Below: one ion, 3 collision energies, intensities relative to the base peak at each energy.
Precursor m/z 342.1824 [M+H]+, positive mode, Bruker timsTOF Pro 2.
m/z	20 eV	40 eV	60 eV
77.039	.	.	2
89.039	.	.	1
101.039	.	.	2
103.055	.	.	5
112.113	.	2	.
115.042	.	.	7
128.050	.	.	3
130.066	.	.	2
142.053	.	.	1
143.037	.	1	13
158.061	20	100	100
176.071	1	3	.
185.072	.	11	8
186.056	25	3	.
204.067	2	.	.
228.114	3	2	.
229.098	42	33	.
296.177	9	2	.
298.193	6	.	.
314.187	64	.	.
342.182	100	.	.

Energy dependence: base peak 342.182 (C19H24N3O3+) at low CE -> 158.061 (C10H8NO+) at high CE.
Q: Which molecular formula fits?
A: C19H23N3O3
Q: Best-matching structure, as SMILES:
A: COc1ccc2nc(C(=O)N3CCNC(=O)C3CC(C)C)ccc2c1
